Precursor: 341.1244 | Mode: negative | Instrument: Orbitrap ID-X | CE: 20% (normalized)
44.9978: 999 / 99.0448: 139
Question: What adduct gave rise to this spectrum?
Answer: [M+HCOO]-
Question: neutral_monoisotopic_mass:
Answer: 296.1260
Question: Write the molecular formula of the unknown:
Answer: C15H20O6
Question: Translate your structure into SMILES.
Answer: CC=C(C)C(=O)OC1C=CC(=O)OC1C=CC(O)C(C)O
Question: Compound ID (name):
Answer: Phomopsolide B
